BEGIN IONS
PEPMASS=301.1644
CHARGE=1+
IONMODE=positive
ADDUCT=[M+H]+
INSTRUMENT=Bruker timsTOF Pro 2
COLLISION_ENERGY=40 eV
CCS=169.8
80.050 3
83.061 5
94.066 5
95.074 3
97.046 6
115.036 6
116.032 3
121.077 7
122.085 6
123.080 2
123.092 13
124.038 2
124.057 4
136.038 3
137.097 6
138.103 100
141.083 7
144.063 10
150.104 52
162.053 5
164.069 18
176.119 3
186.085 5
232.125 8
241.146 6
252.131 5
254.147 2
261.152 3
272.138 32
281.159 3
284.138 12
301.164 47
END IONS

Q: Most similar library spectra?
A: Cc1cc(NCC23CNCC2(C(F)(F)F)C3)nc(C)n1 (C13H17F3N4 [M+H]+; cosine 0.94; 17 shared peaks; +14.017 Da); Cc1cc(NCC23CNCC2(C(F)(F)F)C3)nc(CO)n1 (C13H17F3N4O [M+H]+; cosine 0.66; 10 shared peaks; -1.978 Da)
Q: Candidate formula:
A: C14H19F3N4
Q: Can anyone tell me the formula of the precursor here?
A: C14H20F3N4+
Q: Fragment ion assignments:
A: 272.138 C13H17F3N3+, 150.104 C8H12N3+, 138.103 C7H12N3+
Q: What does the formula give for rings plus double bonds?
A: 6
Q: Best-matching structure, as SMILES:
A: CCc1nc(C)cc(NCC23CNCC2(C(F)(F)F)C3)n1
